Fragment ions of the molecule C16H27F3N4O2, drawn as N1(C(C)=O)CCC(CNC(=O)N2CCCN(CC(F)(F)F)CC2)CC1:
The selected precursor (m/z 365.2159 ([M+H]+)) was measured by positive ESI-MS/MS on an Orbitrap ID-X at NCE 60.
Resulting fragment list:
58.0651|86 = C3H8N+, 98.0839|26 = C5H10N2+, 126.0526|27 = C4H7F3N+, 140.0683|91 = C5H9F3N+, 141.1024|54 = C7H13N2O+, 155.0792|32 = C5H10F3N2+, 181.0587|100 = C6H8F3N2O+, 183.1109|86 = C7H14F3N2+
